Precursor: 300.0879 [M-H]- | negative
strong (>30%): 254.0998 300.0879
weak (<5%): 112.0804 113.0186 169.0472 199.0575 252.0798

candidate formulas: C14H17F2NO2S (+1.2 ppm), C10H21Cl2N3O3 (-2.7 ppm), C9H12FN7O4 (+5.6 ppm), C11H19Cl2F2N3 (+9.2 ppm); 39 CHNOPSFCl formulas within 10 ppm
formula: C14H17F2NO2S
smiles: CSC(C)C(=O)NC1CCOC1c1ccc(F)c(F)c1
instrument: Bruker timsTOF Pro 2
collision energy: 20 eV
ccs: 176.6
